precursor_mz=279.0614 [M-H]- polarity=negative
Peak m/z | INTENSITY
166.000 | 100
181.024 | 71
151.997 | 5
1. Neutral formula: C13H13FN2O2S
2. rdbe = 8
3. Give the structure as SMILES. CN(c1nc2cccc(F)c2s1)C1CC(C(=O)O)C1
4. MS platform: Bruker timsTOF Pro 2
5. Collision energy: 40 eV
6. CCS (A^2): 170.6
